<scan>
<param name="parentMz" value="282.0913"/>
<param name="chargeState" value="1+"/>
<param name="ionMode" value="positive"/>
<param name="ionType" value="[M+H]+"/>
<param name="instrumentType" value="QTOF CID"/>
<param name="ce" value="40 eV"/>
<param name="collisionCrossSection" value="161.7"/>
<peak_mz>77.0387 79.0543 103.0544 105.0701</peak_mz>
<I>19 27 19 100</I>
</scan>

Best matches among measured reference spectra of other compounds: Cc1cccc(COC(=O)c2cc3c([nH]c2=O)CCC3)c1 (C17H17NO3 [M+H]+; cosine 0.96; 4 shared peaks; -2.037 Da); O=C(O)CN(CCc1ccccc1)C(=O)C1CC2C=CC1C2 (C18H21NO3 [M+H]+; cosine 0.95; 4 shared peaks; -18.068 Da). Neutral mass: 281.0834. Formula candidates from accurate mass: C12H15N3O3S (+2.2 ppm), C10H12FN7S (-6.6 ppm), C14H13F2NO3 (-8.3 ppm), C9H19N3O3S2 (-9.8 ppm); 32 CHNOPSFCl formulas within 10 ppm. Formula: C12H15N3O3S. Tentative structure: CCc1nnc(NS(=O)(=O)c2ccc(C)cc2C)o1.
